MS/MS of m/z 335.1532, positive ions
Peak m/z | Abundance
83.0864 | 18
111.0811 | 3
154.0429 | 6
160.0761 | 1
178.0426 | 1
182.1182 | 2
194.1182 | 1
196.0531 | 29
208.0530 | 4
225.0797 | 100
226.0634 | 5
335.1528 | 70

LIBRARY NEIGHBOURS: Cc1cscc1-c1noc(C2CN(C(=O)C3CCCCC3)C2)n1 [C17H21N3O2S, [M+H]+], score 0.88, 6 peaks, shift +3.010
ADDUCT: [M+H]+
FORMULA: C18H23ClN2O2
FRAGMENTS: 225.0797 C11H14ClN2O+; 196.0531 C10H11ClNO+; 83.0864 C6H11+
SMILES: Cc1ccc(Cl)c(NC(=O)C2CN(C(=O)C3CCCCC3)C2)c1
INSTRUMENT: Bruker timsTOF Pro 2
COLLISION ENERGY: 20 eV
